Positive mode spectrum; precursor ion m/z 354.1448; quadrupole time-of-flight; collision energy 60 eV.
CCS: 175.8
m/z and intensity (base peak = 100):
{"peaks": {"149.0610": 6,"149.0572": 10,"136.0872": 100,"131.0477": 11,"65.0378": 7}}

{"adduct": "[M+H-NH3]+", "formula": "C19H22N4O4", "rdbe": "11", "smiles": "NC(=O)C1c2cnn(C)c2CCN1C(=O)CCc1ccc2c(c1)OCCO2"}
